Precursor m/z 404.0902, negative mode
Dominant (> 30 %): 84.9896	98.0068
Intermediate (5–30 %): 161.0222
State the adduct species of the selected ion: [M+HCOO]-
What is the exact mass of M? 359.0915
Which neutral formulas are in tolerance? C19H18ClNO4 (-1.2 ppm), C15H16F3N3O2S (+1.3 ppm), C13H21F3NO3PS (-3.3 ppm), C14H18ClN3O6 (+10.0 ppm); 109 CHNOPSFCl formulas within 10 ppm
Which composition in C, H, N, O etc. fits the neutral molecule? C15H16F3N3O2S
Annotation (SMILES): Cc1cnc(CNC(=O)NC(C)c2ccc(OC(F)(F)F)cc2)s1
Instrument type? Bruker timsTOF Pro 2
CE: 60 eV
CCS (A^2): 192.3
